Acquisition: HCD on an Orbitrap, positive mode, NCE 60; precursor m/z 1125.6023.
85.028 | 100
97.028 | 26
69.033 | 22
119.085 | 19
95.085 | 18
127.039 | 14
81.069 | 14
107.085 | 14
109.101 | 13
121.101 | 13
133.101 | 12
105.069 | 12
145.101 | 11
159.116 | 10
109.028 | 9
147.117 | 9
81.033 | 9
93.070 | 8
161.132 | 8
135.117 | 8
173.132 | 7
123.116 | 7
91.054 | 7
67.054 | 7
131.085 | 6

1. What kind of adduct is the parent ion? [M+H]+
2. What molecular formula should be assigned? C54H92O24
3. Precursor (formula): C54H93O24+
4. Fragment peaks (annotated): 127.039 C6H7O3+; 97.028 C5H5O2+; 85.028 C4H5O2+; 69.033 C4H5O+
5. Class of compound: Steroids and steroid derivatives
6. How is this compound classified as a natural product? Terpenoids / Triterpenoids / Cucurbitane triterpenoids
7. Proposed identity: Siamenoside I
8. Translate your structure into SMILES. CC(CCC(OC1OC(COC2OC(CO)C(O)C(O)C2O)C(O)C(O)C1OC1OC(CO)C(O)C(O)C1O)C(C)(C)O)C1CCC2(C)C3CC=C4C(CCC(OC5OC(CO)C(O)C(O)C5O)C4(C)C)C3(C)C(O)CC12C
9. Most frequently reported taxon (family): Cucurbitaceae
